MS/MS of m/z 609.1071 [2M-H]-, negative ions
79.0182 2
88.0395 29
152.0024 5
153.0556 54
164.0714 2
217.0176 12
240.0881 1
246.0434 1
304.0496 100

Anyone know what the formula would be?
C11H15NO7S
Major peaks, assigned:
304.0496 C11H14NO7S-; 217.0176 C8H9O5S-; 153.0556 C8H9O3-; 152.0024 C3H6NO4S-; 88.0395 C3H6NO2-
Groups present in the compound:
carboxylic acid; ester; methoxy; sulfonamide; furan
Give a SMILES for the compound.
COC(=O)c1c(C)oc(C)c1S(=O)(=O)N(C)CC(=O)O
Instrument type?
Bruker timsTOF Pro 2
Which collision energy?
20/40/60 eV combined
Collision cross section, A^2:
222.5
